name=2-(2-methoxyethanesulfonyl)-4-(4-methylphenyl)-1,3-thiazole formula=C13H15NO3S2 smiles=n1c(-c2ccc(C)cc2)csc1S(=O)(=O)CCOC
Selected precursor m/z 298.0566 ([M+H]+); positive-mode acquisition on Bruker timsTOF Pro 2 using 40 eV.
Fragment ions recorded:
add_peak(134.0192, 17) add_peak(147.0273, 34) add_peak(159.0143, 100) add_peak(172.0219, 21)(C10H6NS+) add_peak(174.0378, 94)(C10H8NS+) add_peak(176.0534, 32)(C10H10NS+) add_peak(222.0051, 20)(C10H8NOS2+) add_peak(266.0303, 17)(C12H12NO2S2+)
Ion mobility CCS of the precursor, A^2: 162.9
